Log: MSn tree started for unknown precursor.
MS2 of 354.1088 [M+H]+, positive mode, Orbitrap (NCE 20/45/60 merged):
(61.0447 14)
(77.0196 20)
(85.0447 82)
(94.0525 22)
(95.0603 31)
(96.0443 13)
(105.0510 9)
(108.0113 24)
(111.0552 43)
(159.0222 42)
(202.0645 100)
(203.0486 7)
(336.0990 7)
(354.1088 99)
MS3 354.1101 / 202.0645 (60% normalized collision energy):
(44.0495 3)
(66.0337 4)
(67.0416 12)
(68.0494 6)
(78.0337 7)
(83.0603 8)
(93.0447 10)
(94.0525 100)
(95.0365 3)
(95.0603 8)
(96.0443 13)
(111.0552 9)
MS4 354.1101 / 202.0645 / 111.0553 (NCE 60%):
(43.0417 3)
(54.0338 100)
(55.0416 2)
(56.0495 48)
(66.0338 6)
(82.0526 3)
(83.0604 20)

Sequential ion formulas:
C13H19F3N3O3S+, minus C6H7F3O gives C7H12N3O2S+
Q: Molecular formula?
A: C13H18F3N3O3S
Q: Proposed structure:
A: CCC(CC(F)(F)F)C(=O)Nc1ccc(S(=O)(=O)N(C)C)cn1
